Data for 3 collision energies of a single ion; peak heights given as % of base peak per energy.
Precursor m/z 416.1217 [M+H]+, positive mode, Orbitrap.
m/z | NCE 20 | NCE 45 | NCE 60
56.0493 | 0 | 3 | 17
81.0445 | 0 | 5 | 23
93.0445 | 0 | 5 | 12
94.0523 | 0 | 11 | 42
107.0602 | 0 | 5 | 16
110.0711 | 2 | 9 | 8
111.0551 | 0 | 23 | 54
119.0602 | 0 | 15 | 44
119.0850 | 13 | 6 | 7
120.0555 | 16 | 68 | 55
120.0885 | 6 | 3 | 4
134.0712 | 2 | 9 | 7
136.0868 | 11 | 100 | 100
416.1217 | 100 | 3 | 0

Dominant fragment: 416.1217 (C21H17F3N3O3+) at low energy, 136.0868 (C7H10N3+) at high energy.
- What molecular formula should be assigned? C21H16F3N3O3
- Can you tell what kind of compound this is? Organoheterocyclic compounds > Benzoxazepines
- Annotation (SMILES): O=C1c2cc(-c3ccc(OC(F)(F)F)cc3)ccc2OCCN1Cc1ncccn1
- Proposed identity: Eleclazine
